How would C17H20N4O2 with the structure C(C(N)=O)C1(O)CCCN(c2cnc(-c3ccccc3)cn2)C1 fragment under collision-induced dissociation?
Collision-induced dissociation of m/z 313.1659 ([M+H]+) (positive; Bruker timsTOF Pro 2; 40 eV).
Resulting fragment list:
strong (>30%): 184.088 250.135
medium (5-30%): 128.050 172.088 254.129
weak (<5%): 222.103 250.097 278.130
CCS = 174.7
